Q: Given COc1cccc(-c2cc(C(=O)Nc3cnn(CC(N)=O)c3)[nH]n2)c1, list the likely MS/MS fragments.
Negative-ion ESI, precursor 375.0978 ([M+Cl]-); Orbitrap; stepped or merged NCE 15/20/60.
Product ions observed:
mass/charge	rel. int. (%)	label
41.9981	13.7	CNO-
65.0139	2.2	C3HN2-
158.0479	10.3	C7H4N5-
173.0713	7.5	C10H9N2O-
280.0830	2.7	C14H10N5O2-
339.1211	100.0	C16H15N6O3-
